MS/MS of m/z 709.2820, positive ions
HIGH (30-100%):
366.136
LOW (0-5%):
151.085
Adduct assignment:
[2M+Na]+
Q: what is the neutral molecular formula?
C14H19F2N5O3
Parent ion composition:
C28H38F4N10NaO6+
Instrument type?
Bruker timsTOF Pro 2
Which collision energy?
stepped 20/40/60 eV
CCS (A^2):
240.7
